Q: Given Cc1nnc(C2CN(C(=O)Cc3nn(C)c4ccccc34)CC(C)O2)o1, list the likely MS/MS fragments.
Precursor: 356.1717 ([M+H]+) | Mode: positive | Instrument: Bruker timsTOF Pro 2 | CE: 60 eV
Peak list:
91.0549 <19.5> | 100.0763 <2.6> | 117.0577 <7.4> | 118.0657 <22.8> | 145.0768 <100.0> | 173.0719 <5.1>
CCS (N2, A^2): 178.6
